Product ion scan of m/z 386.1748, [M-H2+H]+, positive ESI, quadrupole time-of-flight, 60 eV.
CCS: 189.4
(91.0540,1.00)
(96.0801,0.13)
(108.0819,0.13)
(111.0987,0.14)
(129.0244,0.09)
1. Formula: C20H26ClN5O
2. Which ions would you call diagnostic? 91.0540 = benzyl/tropylium
3. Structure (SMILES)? Cn1cc(Cl)c(CNC(=O)N2CCC3(CCN(Cc4ccccc4)C3)C2)n1
